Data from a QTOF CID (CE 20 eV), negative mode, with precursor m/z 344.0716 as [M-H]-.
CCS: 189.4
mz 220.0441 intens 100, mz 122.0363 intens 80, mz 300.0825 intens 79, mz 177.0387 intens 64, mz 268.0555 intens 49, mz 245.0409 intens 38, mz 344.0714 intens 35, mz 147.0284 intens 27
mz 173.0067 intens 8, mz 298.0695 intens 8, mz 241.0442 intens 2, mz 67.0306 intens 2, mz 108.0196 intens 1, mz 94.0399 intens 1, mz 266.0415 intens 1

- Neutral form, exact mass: 345.0783
- Candidate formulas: C16H15N3O4S (+1.6 ppm), C13H17Cl2N5O2 (+8.5 ppm), C13H11N7O5 (-9.5 ppm), C19H17ClFNS (+10.0 ppm); 90 CHNOPSFCl formulas within 10 ppm
- Which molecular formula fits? C16H15N3O4S
- Annotated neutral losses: CO2 (carbon dioxide) to 300.0825, CH2O2 (formic acid (or H2O + CO)) to 298.0695
- SMILES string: COCc1c(C(=O)Nc2ccn(CC(=O)O)n2)sc2ccccc12
